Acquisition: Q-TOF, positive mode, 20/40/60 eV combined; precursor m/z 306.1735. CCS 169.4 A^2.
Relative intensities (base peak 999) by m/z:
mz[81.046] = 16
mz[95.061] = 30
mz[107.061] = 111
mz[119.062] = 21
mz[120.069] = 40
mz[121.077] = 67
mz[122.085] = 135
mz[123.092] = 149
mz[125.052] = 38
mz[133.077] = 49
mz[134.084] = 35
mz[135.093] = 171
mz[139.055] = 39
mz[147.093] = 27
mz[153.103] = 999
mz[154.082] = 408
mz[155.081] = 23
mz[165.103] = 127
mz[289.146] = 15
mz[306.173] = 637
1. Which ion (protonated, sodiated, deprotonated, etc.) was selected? [M+H]+
2. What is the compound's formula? C15H20FN5O
3. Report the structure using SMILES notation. C1CC(CNc2ncnc(CC)c2F)C(c2nccn2C)O1
4. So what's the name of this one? 6-ethyl-5-fluoro-N-{[(2R,3S)-2-(1-methyl-1H-imidazol-2-yl)oxolan-3-yl]methyl}pyrimidin-4-amine
